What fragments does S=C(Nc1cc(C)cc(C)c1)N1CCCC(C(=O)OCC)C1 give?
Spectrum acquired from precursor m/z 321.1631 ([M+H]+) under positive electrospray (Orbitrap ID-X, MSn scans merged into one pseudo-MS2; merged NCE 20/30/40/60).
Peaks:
- abundant: 55.0542 84.0807 112.0756 158.1176 200.0742
- less abundant: 56.0495 67.0541 71.9902 101.0596 154.0321 164.0529 321.1637
